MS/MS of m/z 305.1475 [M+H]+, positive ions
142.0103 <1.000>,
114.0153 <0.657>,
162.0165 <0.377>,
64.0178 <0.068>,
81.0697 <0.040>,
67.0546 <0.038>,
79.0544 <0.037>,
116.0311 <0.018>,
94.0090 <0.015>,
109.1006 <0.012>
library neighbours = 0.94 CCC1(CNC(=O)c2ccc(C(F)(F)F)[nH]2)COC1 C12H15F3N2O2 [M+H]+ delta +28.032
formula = C14H19F3N2O2
smiles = C1CC(CC)(CNC(=O)c2ccc(C(F)(F)F)[nH]2)CCO1
instrument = Bruker timsTOF Pro 2
collision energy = 60 eV
ccs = 166.7
